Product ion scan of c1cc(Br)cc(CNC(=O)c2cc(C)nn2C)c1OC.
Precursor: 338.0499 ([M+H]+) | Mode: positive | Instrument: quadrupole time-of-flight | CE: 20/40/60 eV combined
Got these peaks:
81.046 6 C4H5N2+
89.040 5 C7H5+
90.047 11 C7H6+
97.077 10 C5H9N2+
123.056 8 C6H7N2O+
168.965 35 C7H6Br+
198.976 31 C8H8BrO+
199.973 12 C7H7BrNO+
338.050 100 C14H17BrN3O2+
